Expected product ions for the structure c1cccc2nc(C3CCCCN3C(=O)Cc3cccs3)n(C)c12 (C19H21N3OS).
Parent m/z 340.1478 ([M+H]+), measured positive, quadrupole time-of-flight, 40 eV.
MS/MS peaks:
intense, > 30 %	84.0821 [C5H10N+], 133.0771 [C8H9N2+], 199.1242 [C13H15N2+]
moderate, 5–30 %	97.0116 [C5H5S+], 147.0927 [C9H11N2+], 172.1001 [C11H12N2+], 216.1502 [C13H18N3+], 340.1487 [C19H22N3OS+]
faint, ≤ 5 %	70.0665 [C4H8N+], 92.0503 [C6H6N+], 125.0065 [C6H5OS+], 157.0774 [C10H9N2+], 170.0847 [C11H10N2+], 171.0925 [C11H11N2+], 183.0926 [C12H11N2+], 185.1080 [C12H13N2+], 197.1084 [C13H13N2+]
